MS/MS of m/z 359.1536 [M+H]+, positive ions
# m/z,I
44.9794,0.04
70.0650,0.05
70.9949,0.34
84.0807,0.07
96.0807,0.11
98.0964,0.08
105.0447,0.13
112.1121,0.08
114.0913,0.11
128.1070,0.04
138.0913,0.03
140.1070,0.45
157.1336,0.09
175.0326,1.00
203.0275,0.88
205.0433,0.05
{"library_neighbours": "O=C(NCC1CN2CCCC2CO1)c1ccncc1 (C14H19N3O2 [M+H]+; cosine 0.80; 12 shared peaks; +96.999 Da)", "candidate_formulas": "C18H22N4O2S (-0.1 ppm), C18H19F5N2 (-1.4 ppm), C13H23ClN8S (+2.3 ppm); 36 CHNOPSFCl formulas within 5 ppm", "formula": "C18H22N4O2S", "rdbe": "10", "smiles": "c1ccc(-c2nc(CC(=O)NCC3CN4CCCC4CO3)cs2)nc1", "instrument": "Orbitrap ID-X", "collision_energy": "60% (normalized)"}
